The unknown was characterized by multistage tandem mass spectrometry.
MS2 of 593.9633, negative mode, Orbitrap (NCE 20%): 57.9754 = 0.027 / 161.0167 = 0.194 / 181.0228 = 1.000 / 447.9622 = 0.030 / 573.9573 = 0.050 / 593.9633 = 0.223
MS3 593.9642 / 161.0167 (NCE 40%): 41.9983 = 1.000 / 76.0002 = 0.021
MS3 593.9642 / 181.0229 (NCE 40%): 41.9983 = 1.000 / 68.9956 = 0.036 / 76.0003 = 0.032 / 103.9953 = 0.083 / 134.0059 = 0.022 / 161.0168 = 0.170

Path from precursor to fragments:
C20H13Cl3F6N3O3S-, minus C15H10Cl3F4NOS gives C5H3F2N2O2-
C20H13Cl3F6N3O3S-, minus C15H9Cl3F3NOS gives C5H4F3N2O2-
Determine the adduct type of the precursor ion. [M-H]-
Molecular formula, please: C20H14Cl3F6N3O3S
Annotated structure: Cc1cc(C2=NOC(c3cc(Cl)c(Cl)c(Cl)c3)(C(F)(F)F)C2)sc1C(=O)NCC(=O)NCC(F)(F)F
Compound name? Lotilaner
